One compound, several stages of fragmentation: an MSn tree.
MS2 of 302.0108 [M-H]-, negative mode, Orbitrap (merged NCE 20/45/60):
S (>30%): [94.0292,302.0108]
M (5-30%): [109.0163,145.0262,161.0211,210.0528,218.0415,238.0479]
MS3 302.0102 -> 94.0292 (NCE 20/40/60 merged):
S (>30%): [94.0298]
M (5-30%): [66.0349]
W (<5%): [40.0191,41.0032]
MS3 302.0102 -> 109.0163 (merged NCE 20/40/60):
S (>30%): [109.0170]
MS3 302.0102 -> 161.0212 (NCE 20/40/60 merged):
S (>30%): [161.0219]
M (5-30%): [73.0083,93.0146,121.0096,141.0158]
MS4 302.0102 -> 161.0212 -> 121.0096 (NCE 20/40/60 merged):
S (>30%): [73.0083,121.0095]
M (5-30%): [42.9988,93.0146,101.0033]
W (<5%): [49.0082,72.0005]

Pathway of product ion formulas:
C12H7F3NO3S- -(C7H3F3O2S)-> C5H4NO-
Composition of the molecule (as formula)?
C12H8F3NO3S
Q: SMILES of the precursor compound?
O=S(=O)(c1cccc(C(F)(F)F)c1)c1ccc(O)cn1
